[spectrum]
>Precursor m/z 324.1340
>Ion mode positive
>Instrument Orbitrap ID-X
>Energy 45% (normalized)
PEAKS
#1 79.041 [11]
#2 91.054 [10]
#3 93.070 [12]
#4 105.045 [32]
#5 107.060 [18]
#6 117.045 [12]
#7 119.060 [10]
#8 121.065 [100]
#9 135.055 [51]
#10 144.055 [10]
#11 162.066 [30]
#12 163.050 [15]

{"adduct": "[M+H]+", "formula": "C18H17N3O3", "smiles": "COc1ccccc1CCC(=O)Nc1cc(-c2cccnc2)no1", "name": "3-(2-METHOXYPHENYL)-N-[3-(PYRIDIN-3-YL)-1,2-OXAZOL-5-YL]PROPANAMIDE"}
